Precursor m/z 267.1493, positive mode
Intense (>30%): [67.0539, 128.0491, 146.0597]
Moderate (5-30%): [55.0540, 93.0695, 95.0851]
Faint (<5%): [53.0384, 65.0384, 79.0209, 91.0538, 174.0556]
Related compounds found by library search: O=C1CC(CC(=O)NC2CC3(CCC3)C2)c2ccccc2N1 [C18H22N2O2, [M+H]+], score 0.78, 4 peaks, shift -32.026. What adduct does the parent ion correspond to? [M+H-H2O]+. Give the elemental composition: C17H20N2O2. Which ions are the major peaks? 128.0491 C9H6N+, 95.0851 C7H11+, 93.0695 C7H9+, 67.0539 C5H7+, 55.0540 C4H7+. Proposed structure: O=C(NCC1(O)CCCCC1)c1ccc2ccccc2n1. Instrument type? Orbitrap ID-X. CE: 60% (normalized).
